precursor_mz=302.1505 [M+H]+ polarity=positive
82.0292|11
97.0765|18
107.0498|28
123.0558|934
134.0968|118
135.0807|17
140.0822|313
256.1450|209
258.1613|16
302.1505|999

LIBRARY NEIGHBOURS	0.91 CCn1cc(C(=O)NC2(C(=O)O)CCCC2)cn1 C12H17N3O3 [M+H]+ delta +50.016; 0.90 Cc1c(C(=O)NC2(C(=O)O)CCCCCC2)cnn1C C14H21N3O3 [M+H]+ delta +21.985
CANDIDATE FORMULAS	C16H19N3O3 (+1.9 ppm), C14H21F2N3S (+2.7 ppm), C13H26ClF2NS (-3.4 ppm), C11H25FNO5P (-7.4 ppm), C9H24FN5OS2 (+8.6 ppm); 30 CHNOPSFCl formulas within 10 ppm
FORMULA	C16H19N3O3
FRAGMENTS	256.1450 C15H18N3O+, 140.0822 C6H10N3O+, 123.0558 C6H7N2O+
NEUTRAL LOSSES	CH2O2 (formic acid (or H2O + CO)) to 256.1450
SMILES	O=C(O)C(CC)(NC(=O)c1cn(C)nc1C)c1ccccc1
INSTRUMENT	Bruker timsTOF Pro 2
COLLISION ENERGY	20 eV
CCS	176.8
